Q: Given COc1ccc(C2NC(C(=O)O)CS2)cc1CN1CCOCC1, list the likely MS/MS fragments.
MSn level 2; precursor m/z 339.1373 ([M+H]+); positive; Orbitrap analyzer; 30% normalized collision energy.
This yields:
weak (0-5%): [208.079, 176.107, 206.063, 339.137]
medium (5-30%): [261.159, 167.052, 174.091, 148.076]
strong (30-100%): [252.068]
